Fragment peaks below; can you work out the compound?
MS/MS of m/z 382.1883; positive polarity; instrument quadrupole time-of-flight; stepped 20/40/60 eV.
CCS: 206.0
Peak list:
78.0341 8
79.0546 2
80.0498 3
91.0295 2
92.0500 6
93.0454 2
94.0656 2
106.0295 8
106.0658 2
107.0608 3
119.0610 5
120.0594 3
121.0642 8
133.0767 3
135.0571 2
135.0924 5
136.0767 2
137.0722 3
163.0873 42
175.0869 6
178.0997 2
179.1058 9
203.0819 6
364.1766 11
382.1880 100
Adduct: [M+H]+
Computed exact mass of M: 381.1801
Formula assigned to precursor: C20H24N5O3+
Fragmentation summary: 364.1766 C20H22N5O2+; 203.0819 C11H11N2O2+; 163.0873 C9H11N2O+; 106.0295 C6H4NO+; 78.0341 C5H4N+
Looking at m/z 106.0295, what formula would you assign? C6H4NO+
What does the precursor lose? H2O (water) to 364.1766
Which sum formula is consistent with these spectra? C20H23N5O3
Calculate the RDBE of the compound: 12
List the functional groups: amide, aniline nitrogen, pyridine, morpholine
Compound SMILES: Cc1noc2nc(C(C)C)cc(C(=O)Nc3ccc(N4CCOCC4)cn3)c12
Library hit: 3-methyl-N-[5-(morpholin-4-yl)pyridin-2-yl]-6-(propan-2-yl)-[1,2]oxazolo[5,4-b]pyridine-4-carboxamide
